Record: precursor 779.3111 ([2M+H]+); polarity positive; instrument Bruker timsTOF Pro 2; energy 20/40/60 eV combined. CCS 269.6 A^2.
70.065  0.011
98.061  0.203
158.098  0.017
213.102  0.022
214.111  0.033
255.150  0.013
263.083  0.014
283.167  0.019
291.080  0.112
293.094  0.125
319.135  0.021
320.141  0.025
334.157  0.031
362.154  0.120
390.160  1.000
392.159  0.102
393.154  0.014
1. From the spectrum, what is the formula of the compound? C18H23N5O3S
2. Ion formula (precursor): C36H47N10O6S2+
3. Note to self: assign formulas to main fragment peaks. 98.061 C5H8NO+
4. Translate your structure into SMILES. Cc1c(C(=O)N2CCCC2)nnn1-c1cccc2c1CCN(S(C)(=O)=O)C2
